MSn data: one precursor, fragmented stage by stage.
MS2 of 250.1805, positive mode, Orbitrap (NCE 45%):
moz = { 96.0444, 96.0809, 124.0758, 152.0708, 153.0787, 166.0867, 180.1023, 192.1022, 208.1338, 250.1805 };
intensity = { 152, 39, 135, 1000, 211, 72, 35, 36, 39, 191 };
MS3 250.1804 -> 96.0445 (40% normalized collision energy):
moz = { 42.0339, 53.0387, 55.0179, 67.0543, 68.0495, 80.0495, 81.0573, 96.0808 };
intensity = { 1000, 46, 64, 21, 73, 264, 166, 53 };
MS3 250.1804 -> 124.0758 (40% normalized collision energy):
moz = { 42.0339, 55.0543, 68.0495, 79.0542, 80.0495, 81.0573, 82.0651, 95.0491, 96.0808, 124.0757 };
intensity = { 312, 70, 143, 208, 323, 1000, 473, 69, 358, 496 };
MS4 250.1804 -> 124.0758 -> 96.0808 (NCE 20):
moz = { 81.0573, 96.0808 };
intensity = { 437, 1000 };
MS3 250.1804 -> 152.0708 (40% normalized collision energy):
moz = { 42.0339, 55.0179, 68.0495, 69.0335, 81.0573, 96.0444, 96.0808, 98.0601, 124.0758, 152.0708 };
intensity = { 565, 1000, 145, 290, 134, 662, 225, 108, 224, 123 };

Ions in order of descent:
C15H24NO2+ -(C10H18O)-> C5H6NO+
C15H24NO2+ -(C8H14O)-> C7H10NO+ -(CO)-> C6H10N+
C15H24NO2+ -(C7H14)-> C8H10NO2+
adduct: [M+H]+
formula: C15H23NO2
class: Pyridines and derivatives / Methylpyridines
smiles: CCCCc1c(CC=C(C)C)[nH]c(O)c(C)c1=O
